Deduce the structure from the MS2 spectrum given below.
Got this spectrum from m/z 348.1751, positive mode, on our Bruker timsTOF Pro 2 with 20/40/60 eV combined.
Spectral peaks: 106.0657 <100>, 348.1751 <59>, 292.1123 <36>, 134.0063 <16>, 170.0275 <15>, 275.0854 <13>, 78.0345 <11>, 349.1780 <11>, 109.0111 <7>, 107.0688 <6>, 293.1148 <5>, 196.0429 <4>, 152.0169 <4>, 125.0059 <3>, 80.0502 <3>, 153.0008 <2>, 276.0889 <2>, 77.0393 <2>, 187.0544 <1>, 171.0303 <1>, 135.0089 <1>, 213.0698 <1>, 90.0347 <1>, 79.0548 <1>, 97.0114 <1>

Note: [M+H]+ assumed; M = 348.1751 - 1.0073 = 347.1678 Da.
We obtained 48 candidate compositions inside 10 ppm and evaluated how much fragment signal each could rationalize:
C16H19F2N7 +2.4 ppm, 68%
C9H27FN7O2PS +2.8 ppm, 68%
C18H25N3O2S +3.1 ppm, 82%
m/z 109.0111 fits C18H25N3O2S (as C6H5S+) and rules out C16H19F2N7.
Result: C18H25N3O2S explains the most MS/MS signal at +3.1 ppm, RDBE 8.
Taking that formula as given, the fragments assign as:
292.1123 C14H18N3O2S+, loss of butene (C4H8)
275.0854 C14H15N2O2S+, loss of C4H11N
196.0429 C9H10NO2S+, loss of C9H16N2
170.0275 C7H8NO2S+, loss of C11H18N2
152.0169 C7H6NOS+, loss of C11H20N2O
125.0059 C6H5OS+, loss of C12H21N3O
109.0111 C6H5S+, loss of C12H21N3O2
106.0657 C7H8N+, loss of C11H18N2O2S
78.0345 C5H4N+, loss of C13H22N2O2S
Solution: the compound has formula C18H25N3O2S and SMILES c1cccc(S(=O)(=O)NC(C)(C)C)c1CNC(C)c1ccccn1.
